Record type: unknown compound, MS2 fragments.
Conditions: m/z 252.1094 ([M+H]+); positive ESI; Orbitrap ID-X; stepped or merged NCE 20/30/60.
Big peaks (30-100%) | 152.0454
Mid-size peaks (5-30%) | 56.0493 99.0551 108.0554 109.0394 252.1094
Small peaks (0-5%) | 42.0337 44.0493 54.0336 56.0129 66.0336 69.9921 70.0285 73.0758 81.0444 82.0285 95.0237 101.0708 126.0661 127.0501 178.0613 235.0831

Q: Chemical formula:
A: C10H13N5O3
Q: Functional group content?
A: lactam, methoxy, urea, piperazine, pyrimidine
Q: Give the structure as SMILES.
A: COc1nccc(NC(=O)N2CCNC(=O)C2)n1
